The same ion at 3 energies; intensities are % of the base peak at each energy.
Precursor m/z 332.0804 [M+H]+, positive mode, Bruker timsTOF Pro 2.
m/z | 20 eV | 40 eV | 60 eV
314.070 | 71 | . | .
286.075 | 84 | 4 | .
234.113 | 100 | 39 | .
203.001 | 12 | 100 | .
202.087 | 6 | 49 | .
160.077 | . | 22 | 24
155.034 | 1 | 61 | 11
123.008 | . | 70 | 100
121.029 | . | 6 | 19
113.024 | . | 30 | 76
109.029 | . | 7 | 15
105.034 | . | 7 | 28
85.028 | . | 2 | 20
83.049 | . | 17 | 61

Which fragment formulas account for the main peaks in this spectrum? 314.070 C13H16NO6S+; 286.075 C12H16NO5S+; 203.001 C7H7O5S+; 123.008 C6H3O3+; 121.029 C7H5O2+; 109.029 C6H5O2+; 105.034 C7H5O+; 85.028 C4H5O2+
Formula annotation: C13H17NO7S
What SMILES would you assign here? C1CCN(S(=O)(=O)c2cc(C(=O)OC)c(C)o2)CC1C(=O)O
